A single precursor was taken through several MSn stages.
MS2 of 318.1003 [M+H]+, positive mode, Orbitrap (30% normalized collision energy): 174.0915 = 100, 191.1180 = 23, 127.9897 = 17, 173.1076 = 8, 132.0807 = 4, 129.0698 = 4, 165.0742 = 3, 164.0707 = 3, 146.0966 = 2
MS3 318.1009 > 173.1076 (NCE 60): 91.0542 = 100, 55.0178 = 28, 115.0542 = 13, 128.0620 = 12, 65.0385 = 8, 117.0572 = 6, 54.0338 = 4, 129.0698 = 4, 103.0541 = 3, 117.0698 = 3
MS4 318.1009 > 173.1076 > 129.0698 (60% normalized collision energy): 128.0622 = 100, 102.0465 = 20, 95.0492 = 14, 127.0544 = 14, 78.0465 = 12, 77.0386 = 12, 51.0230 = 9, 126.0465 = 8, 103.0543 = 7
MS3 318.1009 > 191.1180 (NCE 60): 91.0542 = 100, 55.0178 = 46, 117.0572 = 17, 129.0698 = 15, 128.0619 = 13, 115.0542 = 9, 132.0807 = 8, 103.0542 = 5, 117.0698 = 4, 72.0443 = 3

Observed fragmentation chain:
C16H17ClN3O2+ -(C5H4ClNO2)-> C11H13N2+ -(CH4N2)-> C10H9+
C16H17ClN3O2+ -(C5H2ClNO)-> C11H15N2O+
FORMULA: C16H16ClN3O2
NAME: rac-4-chloro-N-[(2R,3S)-6-oxo-2-phenylpiperidin-3-yl]-1H-pyrrole-2-carboxamide
SMILES: O=C1CCC(NC(=O)c2cc(Cl)c[nH]2)C(c2ccccc2)N1
